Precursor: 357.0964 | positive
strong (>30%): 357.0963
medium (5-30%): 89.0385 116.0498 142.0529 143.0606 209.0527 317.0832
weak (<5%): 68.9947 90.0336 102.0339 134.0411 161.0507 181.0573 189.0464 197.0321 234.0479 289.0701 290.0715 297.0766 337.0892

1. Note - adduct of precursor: [M+H]+
2. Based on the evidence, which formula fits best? C18H11F3N4O
3. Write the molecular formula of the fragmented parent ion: C18H12F3N4O+
4. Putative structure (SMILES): FC(F)(F)c1nc(Oc2ccc(-n3cccn3)cc2)c2ccccc2n1
5. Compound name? 4-[4-(1H-pyrazol-1-yl)phenoxy]-2-(trifluoromethyl)quinazoline
6. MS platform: Bruker timsTOF Pro 2
7. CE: stepped 20/40/60 eV
8. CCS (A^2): 185.7
